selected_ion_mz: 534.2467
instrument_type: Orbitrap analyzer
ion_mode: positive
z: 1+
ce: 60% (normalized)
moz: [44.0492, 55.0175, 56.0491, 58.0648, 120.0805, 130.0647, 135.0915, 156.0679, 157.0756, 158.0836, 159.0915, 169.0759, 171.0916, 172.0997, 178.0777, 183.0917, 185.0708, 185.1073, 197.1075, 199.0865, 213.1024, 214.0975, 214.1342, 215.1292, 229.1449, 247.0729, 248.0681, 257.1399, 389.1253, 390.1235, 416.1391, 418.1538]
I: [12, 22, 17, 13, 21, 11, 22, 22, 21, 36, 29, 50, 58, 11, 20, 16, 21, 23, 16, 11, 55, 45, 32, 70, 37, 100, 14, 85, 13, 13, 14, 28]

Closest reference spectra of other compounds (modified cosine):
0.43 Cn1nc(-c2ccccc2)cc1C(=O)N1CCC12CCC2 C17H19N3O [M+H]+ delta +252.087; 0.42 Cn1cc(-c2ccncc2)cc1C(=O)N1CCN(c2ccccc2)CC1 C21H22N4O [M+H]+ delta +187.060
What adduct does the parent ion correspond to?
[M+H]+
Possible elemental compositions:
C30H30F3N5O (-1.5 ppm), C25H36FN7OS2 (-2.4 ppm), C31H35NO7 (-3.6 ppm); 135 CHNOPSFCl formulas within 5 ppm
What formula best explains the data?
C30H30F3N5O
Peak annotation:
257.1399 C14H17N4O+; 215.1292 C12H15N4+; 213.1024 C13H13N2O+
What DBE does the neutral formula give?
17
Deduced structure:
CNC(=O)CCc1cc(-c2ccc(-c3ccc(C(F)(F)F)cc3)cc2)nn1-c1ccc(N2CCNCC2)cc1
Which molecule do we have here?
ILK-IN-2
